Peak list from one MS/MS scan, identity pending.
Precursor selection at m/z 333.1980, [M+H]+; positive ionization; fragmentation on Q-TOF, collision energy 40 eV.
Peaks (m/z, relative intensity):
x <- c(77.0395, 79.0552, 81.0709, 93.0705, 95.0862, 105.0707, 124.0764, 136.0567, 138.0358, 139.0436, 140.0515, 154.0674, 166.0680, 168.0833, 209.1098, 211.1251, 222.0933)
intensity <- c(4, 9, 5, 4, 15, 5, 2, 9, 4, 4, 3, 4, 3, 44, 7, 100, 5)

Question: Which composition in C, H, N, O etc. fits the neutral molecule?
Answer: C19H25FN2O2
Question: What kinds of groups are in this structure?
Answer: amide; methoxy; aniline nitrogen; benzene ring; piperazine; aryl fluoride
Question: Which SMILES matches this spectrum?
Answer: c1c(F)ccc(N2CCN(C(=O)C3CC3C3CCC3)CC2)c1OC
Question: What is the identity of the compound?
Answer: rac-1-[(1R,2S)-2-cyclobutylcyclopropanecarbonyl]-4-(4-fluoro-2-methoxyphenyl)piperazine
